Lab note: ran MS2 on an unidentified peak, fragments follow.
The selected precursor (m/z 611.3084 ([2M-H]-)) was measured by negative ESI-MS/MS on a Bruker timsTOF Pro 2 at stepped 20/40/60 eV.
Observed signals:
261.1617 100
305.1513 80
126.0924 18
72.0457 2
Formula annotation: C16H22N2O4
Please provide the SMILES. COc1ccccc1N1CCC(NC(=O)C(C)C(=O)O)CC1
Identified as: 2-{[1-(2-methoxyphenyl)piperidin-4-yl]carbamoyl}-2-methylacetic acid
